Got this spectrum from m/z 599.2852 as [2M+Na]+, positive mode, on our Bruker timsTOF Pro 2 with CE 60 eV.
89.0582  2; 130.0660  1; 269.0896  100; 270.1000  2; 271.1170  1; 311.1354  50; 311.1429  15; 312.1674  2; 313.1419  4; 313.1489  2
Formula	C16H20N2O3
Fragments	269.0896 C13H14N2NaO3+
Smiles	CC(C)OC(=O)CCNC(=O)Cc1c[nH]c2ccccc12
